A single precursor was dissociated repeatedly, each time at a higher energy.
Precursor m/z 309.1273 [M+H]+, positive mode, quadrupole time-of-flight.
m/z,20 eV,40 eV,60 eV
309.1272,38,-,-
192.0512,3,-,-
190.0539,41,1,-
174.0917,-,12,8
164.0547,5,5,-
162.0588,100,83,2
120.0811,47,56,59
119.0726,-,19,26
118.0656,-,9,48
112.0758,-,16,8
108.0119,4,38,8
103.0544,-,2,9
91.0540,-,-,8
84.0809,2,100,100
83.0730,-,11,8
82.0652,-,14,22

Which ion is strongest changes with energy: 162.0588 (C6H12NO2S+) at the low end, 84.0809 (C5H10N+) at the high end.
Main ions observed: 190.0539 C7H12NO3S+; 174.0917 C11H12NO+; 162.0588 C6H12NO2S+; 120.0811 C8H10N+; 119.0726 C8H9N+; 118.0656 C8H8N+; 112.0758 C6H10NO+; 108.0119 C2H6NO2S+. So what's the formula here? C15H20N2O3S. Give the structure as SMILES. CS(=O)(=O)N1CCC(C(=O)N2CCc3ccccc32)CC1.
